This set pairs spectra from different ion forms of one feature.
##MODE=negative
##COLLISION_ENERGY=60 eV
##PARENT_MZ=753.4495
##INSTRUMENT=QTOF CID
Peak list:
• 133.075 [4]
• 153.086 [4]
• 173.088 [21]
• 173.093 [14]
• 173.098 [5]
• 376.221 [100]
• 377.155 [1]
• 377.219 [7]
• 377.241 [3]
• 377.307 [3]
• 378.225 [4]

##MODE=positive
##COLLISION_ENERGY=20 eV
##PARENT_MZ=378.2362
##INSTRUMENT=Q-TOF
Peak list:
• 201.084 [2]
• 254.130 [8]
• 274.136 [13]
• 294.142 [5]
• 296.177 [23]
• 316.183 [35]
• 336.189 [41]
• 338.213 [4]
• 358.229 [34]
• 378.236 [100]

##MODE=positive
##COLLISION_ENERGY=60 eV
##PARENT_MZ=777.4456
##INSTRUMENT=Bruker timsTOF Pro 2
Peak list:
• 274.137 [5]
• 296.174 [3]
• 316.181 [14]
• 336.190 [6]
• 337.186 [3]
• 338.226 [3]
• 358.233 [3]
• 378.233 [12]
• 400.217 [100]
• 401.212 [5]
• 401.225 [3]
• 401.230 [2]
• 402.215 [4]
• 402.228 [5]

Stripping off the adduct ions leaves 377.2284 from 753.4495 as [2M-H]-, 377.2289 from 378.2362 as [M+H]+, 377.2282 from 777.4456 as [2M+Na]+.
formula: C21H29F2N3O
fragments: from the [2M+Na]+ precursor, 400.217 C21H29F2N3NaO+
smiles: CC(C)Cn1cc(C(F)F)c(C(=O)Nc2c(C(C)C)cccc2C(C)C)n1
